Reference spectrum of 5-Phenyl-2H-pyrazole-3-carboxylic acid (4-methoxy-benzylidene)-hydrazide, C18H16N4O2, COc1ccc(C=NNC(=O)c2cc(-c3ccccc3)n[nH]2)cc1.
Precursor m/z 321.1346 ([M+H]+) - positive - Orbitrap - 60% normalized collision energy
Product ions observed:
77.038|25 "C6H5+"
92.026|41 "C6H4O+"
95.049|102 "C6H7O+"
105.045|39 "C6H5N2+"
115.054|154
116.049|283 "C8H6N+"
125.059|48
134.060|87 "C8H8NO+"
135.055|43 "C7H7N2O+"
151.086|88 "C8H11N2O+"
171.055|229 "C10H7N2O+"
189.066|999
